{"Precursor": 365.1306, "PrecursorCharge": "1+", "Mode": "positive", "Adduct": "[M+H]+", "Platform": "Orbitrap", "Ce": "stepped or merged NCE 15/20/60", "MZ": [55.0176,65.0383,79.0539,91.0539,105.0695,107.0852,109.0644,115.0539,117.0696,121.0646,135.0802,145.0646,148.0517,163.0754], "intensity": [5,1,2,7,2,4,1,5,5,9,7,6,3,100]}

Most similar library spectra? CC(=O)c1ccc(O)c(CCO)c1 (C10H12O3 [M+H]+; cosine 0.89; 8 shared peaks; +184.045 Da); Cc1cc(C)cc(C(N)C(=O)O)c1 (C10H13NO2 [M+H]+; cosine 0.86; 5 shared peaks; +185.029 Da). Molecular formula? C18H18F2N2O4. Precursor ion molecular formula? C18H19F2N2O4+. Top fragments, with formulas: 163.0754 C10H11O2+; 121.0646 C8H9O+; 91.0539 C7H7+.
